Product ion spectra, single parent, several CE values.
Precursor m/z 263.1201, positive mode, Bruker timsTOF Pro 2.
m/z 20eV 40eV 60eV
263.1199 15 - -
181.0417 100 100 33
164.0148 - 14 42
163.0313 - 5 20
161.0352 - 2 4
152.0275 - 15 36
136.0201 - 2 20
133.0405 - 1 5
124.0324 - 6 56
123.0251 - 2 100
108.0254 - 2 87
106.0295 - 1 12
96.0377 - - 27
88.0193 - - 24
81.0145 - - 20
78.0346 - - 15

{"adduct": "[M+H]+", "fragments": "181.0417 C8H6FN2O2+; 164.0148 C8H3FNO2+; 163.0313 C8H4FN2O+", "formula": "C14H15FN2O2", "smiles": "O=c1c2c(F)ccc(O)c2cnn1C1CCCCC1", "name": "2-cyclohexyl-8-fluoro-5-hydroxy-1,2-dihydrophthalazin-1-one"}
